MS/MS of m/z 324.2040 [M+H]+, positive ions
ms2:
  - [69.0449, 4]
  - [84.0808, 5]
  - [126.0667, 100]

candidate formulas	C12H26FN5O4 (-0.5 ppm), C14H30ClN3O3 (-2.6 ppm), C15H25N5O3 (+3.0 ppm), C15H33NO2S2 (+4.5 ppm), C12H29N5O3S (-7.4 ppm); 15 CHNOPSFCl formulas within 10 ppm
formula	C15H25N5O3
fragments	126.0667 C5H8N3O+; 84.0808 C5H10N+
rdbe	6
smiles	CC(C)C(=O)NC1CCCCN(Cc2nn(C)c(=O)n2C)C1=O
instrument	Bruker timsTOF Pro 2
collision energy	60 eV
ccs	175.4
